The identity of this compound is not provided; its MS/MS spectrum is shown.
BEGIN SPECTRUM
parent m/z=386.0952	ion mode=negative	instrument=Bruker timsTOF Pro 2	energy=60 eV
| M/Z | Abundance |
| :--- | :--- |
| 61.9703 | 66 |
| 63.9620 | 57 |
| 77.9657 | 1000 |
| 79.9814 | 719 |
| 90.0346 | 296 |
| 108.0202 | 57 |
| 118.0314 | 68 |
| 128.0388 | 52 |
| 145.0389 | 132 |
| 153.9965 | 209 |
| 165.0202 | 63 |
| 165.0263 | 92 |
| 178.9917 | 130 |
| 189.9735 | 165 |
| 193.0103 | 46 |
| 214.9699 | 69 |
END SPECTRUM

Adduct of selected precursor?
[M-H]-
MolecularFormula:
C16H22ClN3O4S
Output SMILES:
CN(C(=O)CNC(=O)c1ccc(Cl)c(S(N)(=O)=O)c1)C1CCCCC1
Annotated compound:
2-[(4-chloro-3-sulfamoylphenyl)formamido]-N-cyclohexyl-N-methylacetamide
